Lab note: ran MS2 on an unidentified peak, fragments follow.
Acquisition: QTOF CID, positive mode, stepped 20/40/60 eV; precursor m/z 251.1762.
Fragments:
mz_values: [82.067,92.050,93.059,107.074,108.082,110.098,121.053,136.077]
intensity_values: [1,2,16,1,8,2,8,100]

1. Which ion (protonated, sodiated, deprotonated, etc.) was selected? [M+H]+
2. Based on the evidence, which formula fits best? C14H22N2O2
3. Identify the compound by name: 2-ethyl-N-{[(1R,2S)-2-hydroxycyclopentyl]methyl}-1-methyl-1H-pyrrole-3-carboxamide
4. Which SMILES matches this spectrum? CCc1c(C(=O)NCC2CCCC2O)ccn1C
